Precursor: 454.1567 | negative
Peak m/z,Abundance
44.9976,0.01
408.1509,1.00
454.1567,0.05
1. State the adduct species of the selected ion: [M+HCOO]-
2. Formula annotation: C23H21F2N3O2
3. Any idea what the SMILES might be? Cc1cc(CNC(=O)c2cncc(C(=O)NCc3ccc(F)c(C)c3)c2)ccc1F
4. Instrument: Orbitrap ID-X
5. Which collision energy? 15% (normalized)
